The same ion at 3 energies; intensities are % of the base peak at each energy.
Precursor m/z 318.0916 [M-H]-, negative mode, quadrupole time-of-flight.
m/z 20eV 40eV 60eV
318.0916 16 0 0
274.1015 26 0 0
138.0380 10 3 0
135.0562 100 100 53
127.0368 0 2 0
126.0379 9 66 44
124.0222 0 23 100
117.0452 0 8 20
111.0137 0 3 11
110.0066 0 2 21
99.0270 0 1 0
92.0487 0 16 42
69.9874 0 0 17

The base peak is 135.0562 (C7H7N2O-) when the collision energy is low and 124.0222 (C6H6NS-) when it is high.
- Main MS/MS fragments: 274.1015 C14H16N3OS-, 135.0562 C7H7N2O-, 126.0379 C6H8NS-, 124.0222 C6H6NS-, 117.0452 C7H5N2-, 110.0066 C5H4NS-, 92.0487 C6H6N-
- So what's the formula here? C15H17N3O3S
- Which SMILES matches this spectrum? CCc1cnc(CCNC(=O)c2ccc(C(=O)O)c(C)n2)s1
